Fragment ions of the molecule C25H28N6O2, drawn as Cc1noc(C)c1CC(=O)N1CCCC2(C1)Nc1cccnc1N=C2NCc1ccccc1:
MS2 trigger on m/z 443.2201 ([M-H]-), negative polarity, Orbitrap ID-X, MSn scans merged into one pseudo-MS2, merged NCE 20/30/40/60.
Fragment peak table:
• (108.0568 6)
• (118.0411 20) "C6H4N3-"
• (131.0490 11) "C7H5N3-"
• (132.0568 42) "C7H6N3-"
• (144.0568 16) "C8H6N3-"
• (145.0520 7) "C7H5N4-"
• (169.0519 4)
• (170.0723 18) "C10H8N3-"
• (171.0675 15) "C9H7N4-"
• (199.0988 46) "C11H11N4-"
• (201.1144 100) "C11H13N4-"
• (306.1723 36) "C18H20N5-"
